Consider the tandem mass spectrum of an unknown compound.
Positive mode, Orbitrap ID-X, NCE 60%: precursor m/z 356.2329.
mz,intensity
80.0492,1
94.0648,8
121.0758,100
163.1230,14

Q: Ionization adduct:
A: [M+H]+
Q: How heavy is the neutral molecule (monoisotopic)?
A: 355.2260
Q: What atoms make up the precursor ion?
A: C21H30N3O2+
Q: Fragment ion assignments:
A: 163.1230 C10H15N2+, 121.0758 C7H9N2+, 94.0648 C6H8N+
Q: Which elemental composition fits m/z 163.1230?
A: C10H15N2+
Q: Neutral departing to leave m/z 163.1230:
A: C11H15NO2
Q: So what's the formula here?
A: C21H29N3O2
Q: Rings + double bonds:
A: 9
Q: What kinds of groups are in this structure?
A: amide, benzene ring, pyrazole
Q: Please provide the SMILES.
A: CC(C)Oc1cccc(CC(=O)NC2CCCc3cn(C(C)C)nc32)c1
